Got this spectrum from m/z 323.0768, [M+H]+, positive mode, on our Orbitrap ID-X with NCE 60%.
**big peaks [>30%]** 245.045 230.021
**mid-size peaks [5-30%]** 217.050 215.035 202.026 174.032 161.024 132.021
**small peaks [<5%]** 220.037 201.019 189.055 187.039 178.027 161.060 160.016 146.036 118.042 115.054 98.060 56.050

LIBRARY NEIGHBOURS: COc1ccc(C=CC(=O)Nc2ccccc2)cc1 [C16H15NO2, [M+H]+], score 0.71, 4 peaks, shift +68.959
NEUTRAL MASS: 322.0689
CANDIDATE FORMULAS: C15H14O8 (+2.0 ppm), C15H13F2N2O2P (+3.9 ppm), C9H16ClN6O3P (-4.6 ppm); 40 CHNOPSFCl formulas within 5 ppm
FORMULA: C15H14O8
FRAGMENTS: 245.045 C13H9O5+; 230.021 C12H6O5+; 217.050 C12H9O4+; 215.035 C12H7O4+; 202.026 C11H6O4+; 174.032 C10H6O3+; 161.024 C9H5O3+; 132.021 C8H4O2+
GROUPS: ester; phenol; alcohol; methoxy; benzene ring
SMILES: COC(=O)c1c(O)c(O)cc2oc3c(c(=O)c12)COC(C)(O)C3
